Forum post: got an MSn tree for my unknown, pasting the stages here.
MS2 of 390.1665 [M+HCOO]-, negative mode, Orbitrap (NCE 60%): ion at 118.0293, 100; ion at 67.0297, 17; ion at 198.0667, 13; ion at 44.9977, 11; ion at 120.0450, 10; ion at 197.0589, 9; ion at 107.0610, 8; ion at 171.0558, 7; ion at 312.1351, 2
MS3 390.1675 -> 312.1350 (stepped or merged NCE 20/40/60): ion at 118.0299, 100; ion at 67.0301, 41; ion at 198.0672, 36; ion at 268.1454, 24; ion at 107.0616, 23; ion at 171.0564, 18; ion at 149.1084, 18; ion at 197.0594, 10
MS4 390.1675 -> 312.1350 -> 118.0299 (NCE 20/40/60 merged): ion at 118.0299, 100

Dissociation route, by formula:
C19H24N3O6- -(C2H6O3)-> C17H18N3O3- -(C10H14N2O2)-> C7H4NO-
Which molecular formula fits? C18H23N3O4
Proposed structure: CCC(CC)n1nccc1C(=O)NC(C(=O)OC)c1cccc(O)c1
